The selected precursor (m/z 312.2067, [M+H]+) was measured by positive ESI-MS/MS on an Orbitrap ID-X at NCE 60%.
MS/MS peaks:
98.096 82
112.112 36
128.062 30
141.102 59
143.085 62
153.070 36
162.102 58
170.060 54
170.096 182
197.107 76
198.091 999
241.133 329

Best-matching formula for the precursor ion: C19H26N3O+. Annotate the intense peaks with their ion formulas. 241.133 C15H17N2O+, 198.091 C13H12NO+, 197.107 C13H13N2+, 170.096 C12H12N+, 98.096 C6H12N+. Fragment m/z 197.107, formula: C13H13N2+. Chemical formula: C19H25N3O. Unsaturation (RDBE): 9. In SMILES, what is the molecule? CCn1cc(-c2ccccc2)cc1C(=O)NCCN1CCCC1. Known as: 1-ETHYL-4-PHENYL-N-[2-(PYRROLIDIN-1-YL)ETHYL]-1H-PYRROLE-2-CARBOXAMIDE.
